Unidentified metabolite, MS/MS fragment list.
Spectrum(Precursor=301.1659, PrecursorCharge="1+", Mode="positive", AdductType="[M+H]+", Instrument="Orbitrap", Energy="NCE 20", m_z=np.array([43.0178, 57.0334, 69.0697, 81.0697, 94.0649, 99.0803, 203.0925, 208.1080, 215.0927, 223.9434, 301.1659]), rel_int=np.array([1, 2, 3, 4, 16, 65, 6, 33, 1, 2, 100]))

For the [M+H]+ case the neutral comes to 301.1659 - 1.0073 = 300.1586 Da.
Got 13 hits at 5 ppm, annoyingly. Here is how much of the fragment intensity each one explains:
C16H20N4O2 0.0 ppm, 98%
C8H22ClFN8O -1.0 ppm, 83%
C16H28OS2 +1.6 ppm, 62%
C13H21FN4O3 -3.8 ppm, 93%
C11H20F4N4O +4.3 ppm, 81%
Since C16H20N4O2 explains more fragment intensity than any rival, it was chosen (0.0 ppm, RDBE 9).
Main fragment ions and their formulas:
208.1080 C10H14N3O2+, loss of C6H7N
203.0925 C10H11N4O+, loss of C6H10O
99.0803 C6H11O+, loss of C10H10N4O
94.0649 C6H8N+, loss of C10H13N3O2
81.0697 C6H9+, loss of C10H12N4O2
69.0697 C5H9+, loss of C11H12N4O2
Structural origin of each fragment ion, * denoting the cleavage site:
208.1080 *C(=O)Nc1cnn(CC2CCOCC2)c1
203.0925 *n1cc(NC(=O)Nc2ccccc2)cn1
99.0803 *CC1CCOCC1
94.0649 *Nc1ccccc1
The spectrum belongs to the C16H20N4O2 compound C1CC(Cn2cc(NC(=O)Nc3ccccc3)cn2)CCO1.
